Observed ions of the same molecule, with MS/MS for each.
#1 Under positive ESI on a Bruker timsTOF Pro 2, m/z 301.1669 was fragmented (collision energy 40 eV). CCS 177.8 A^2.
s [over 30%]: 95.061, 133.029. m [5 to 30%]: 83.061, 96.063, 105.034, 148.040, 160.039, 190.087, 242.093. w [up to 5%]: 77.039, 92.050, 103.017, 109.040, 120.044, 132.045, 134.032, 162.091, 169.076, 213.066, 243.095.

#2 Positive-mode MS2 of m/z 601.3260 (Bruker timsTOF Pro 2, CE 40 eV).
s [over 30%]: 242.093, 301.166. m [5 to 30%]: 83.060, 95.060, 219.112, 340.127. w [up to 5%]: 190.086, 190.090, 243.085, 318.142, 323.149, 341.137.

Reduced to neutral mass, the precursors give 300.1596 from 301.1669 as [M+H]+; 300.1594 from 601.3260 as [2M+H]+.
{"formula": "C16H20N4O2", "fragments": "from the [2M+H]+ precursor, 301.166 C16H21N4O2+; 242.093 C13H12N3O2+; 219.112 C12H15N2O2+; 95.060 C5H7N2+; 83.060 C4H7N2+", "smiles": "CCCNC(=O)c1cccc(C(=O)NCc2cnn(C)c2)c1"}
